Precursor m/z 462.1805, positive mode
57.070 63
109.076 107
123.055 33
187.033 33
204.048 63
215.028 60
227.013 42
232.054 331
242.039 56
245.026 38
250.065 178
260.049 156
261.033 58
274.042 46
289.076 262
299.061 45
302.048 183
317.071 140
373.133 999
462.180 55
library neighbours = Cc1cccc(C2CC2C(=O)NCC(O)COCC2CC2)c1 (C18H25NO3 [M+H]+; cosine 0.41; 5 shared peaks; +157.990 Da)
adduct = [M+H]+
candidate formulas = C21H27N5O5S (-0.1 ppm), C13H31N7O7S2 (+1.3 ppm), C18H34ClFNO7P (-2.9 ppm), C17H26F2N7O4P (-4.3 ppm); 106 CHNOPSFCl formulas within 5 ppm
formula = C21H27N5O5S
smiles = Cc1n[nH]c(C)c1Cc1sc2c(c1C(=O)N1CC(O)CO1)c(=O)n(C)c(=O)n2CC(C)C
name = AR-C155858
instrument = Orbitrap ID-X
collision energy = merged NCE 15/20/60
